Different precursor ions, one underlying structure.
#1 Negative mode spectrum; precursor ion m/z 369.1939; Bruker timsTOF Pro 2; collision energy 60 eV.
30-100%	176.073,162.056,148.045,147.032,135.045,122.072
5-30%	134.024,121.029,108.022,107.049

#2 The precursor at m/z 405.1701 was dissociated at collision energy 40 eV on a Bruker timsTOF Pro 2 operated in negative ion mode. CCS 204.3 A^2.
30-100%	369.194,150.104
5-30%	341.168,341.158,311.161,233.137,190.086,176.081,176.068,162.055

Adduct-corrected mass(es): 370.2012 from 369.1939 as [M-H]-, 370.2007 from 405.1701 as [M+Cl]-.
{"formula": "C20H26N4O3", "fragments": "from the [M+Cl]- precursor, 369.194 C20H25N4O3-, 190.086 C11H12NO2-, 162.055 C9H8NO2-, 150.104 C8H12N3-", "smiles": "C1CC(c2cc(NC(=O)N(Cc3ccc(O)c(OC)c3)C3CC3)n(C)n2)C1"}
